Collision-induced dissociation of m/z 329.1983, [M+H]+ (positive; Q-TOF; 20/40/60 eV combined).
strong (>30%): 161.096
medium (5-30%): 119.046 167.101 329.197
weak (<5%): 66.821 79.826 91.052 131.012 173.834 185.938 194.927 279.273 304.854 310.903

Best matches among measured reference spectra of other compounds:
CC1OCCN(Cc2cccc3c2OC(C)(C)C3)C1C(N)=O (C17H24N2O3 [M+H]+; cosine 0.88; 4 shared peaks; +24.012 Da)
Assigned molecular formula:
C18H24N4O2
Formula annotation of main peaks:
161.096 C11H13O+
Substructures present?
methoxy, tertiary amine, benzene ring, pyrrolidine
Proposed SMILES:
[nH]1ncnc1C1CC(OC)CN1Cc1cccc2c1OC(C)(C)C2
